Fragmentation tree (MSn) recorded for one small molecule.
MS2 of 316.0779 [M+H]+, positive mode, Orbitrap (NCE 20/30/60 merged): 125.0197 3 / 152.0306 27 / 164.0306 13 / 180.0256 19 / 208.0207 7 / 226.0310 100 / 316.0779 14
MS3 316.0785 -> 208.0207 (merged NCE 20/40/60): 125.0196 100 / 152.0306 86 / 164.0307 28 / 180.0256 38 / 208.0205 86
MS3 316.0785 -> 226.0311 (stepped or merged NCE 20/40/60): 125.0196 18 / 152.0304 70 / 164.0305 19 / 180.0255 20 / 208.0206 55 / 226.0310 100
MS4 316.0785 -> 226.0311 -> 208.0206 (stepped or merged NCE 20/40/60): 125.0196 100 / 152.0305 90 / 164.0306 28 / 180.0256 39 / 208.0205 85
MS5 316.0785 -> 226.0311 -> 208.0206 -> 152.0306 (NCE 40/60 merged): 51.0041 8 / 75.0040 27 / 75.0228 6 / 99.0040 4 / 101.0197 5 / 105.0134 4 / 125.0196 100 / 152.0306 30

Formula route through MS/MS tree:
C17H12F2NO3+ -(C7H8O)-> C10H4F2NO2+
Question: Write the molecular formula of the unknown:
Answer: C17H11F2NO3
Question: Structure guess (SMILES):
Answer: COc1ccc(C(=O)c2c[nH]c3cc(F)c(F)cc3c2=O)cc1
Question: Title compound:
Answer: 6,7-difluoro-3-(4-methoxybenzoyl)-1,4-dihydroquinolin-4-one
